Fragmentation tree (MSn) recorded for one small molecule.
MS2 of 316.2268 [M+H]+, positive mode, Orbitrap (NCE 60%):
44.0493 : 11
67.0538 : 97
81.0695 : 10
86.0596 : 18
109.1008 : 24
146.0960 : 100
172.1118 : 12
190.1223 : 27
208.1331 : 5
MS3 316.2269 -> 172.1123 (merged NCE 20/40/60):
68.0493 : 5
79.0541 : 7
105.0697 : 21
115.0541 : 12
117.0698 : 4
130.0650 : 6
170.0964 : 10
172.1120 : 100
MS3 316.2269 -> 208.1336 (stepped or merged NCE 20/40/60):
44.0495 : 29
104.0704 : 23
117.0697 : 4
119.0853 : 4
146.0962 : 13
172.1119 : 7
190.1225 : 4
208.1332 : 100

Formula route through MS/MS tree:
C20H30NO2+ -(C8H16O2)-> C12H14N+
C20H30NO2+ -(C8H12)-> C12H18NO2+
1. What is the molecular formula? C20H29NO2
2. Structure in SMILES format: OC(COCC1CC2CCC1C2)CN1CCc2ccccc2C1
